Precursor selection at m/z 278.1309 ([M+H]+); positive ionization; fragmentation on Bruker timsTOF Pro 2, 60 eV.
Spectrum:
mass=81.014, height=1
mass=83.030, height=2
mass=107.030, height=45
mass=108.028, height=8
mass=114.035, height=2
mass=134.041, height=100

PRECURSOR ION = C14H17FN3O2+
FORMULA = C14H16FN3O2
RDBE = 8
GROUPS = amide; methoxy; tertiary amine; nitrile; benzene ring; pyrrolidine; aryl fluoride
SMILES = COC1CC(C(N)=O)N(Cc2cc(C#N)ccc2F)C1
